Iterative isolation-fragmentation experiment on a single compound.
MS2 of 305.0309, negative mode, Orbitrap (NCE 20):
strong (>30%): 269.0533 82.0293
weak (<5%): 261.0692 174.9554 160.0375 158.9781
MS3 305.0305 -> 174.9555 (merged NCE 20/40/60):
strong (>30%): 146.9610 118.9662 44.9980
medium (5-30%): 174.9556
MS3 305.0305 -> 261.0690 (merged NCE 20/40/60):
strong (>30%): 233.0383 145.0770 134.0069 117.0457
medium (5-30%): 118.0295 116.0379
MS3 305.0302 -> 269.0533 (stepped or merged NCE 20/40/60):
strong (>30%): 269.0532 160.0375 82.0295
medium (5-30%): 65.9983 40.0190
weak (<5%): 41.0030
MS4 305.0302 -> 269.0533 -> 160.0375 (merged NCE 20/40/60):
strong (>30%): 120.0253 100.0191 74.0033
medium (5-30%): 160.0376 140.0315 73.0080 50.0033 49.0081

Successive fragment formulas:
C12H9ClF3N2O2- -(ClH)-> C12H8F3N2O2- -(C5H3NO2)-> C7H5F3N-
Q: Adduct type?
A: [M+Cl]-
Q: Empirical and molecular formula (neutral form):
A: C12H9F3N2O2
Q: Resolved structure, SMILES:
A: Cc1oncc1C(=O)Nc1ccc(C(F)(F)F)cc1
Q: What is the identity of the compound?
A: leflunomide
